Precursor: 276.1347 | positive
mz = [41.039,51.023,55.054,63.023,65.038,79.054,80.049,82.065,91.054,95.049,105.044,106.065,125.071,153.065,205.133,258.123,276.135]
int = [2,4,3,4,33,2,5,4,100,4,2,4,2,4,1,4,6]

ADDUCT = [M+H]+
FORMULA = C14H17N3O3
FRAGMENTS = 91.054 C7H7+; 80.049 C5H6N+; 65.038 C5H5+
GROUPS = amide, urea, benzene ring, piperidine
SMILES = NC(=O)C1CCC2CN1C(=O)N2OCc1ccccc1
INSTRUMENT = Orbitrap ID-X, MSn scans merged into one pseudo-MS2
COLLISION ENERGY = merged NCE 15/20/40/60
